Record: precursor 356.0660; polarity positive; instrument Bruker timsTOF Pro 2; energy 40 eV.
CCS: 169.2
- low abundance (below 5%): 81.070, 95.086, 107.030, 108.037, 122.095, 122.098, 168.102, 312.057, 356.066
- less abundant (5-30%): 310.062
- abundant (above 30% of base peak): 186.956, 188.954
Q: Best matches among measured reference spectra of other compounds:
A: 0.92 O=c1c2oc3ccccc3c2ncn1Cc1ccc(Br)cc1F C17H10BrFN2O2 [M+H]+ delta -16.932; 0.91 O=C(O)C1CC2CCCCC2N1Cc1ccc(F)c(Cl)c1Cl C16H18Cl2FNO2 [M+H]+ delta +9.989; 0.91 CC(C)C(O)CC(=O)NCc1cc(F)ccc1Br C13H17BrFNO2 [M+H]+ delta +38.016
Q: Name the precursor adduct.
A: [M+H]+
Q: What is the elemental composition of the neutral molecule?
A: C16H19BrFNO2
Q: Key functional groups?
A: carboxylic acid; tertiary amine; benzene ring; pyrrolidine; aryl fluoride; aryl bromide
Q: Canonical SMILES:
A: O=C(O)C1CC2CCCCC2N1Cc1ccc(Br)cc1F
